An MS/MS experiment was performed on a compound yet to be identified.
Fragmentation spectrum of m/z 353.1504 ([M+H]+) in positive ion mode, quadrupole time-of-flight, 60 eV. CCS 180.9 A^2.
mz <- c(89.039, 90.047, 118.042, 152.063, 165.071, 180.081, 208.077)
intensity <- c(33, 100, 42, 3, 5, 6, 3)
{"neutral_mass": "352.1423", "precursor_ion": "C20H21N2O4+", "fragments": "118.042 C8H6O+; 90.047 C7H6+; 89.039 C7H5+", "formula": "C20H20N2O4", "rdbe": "12", "groups": "amide, alcohol, nitrile, benzene ring, pyrrolidine", "smiles": "N#Cc1ccccc1OCc1cccc(C(=O)N2CC(O)CC2CO)c1", "name": "2-({3-[(2S,4R)-4-hydroxy-2-(hydroxymethyl)pyrrolidine-1-carbonyl]phenyl}methoxy)benzonitrile"}
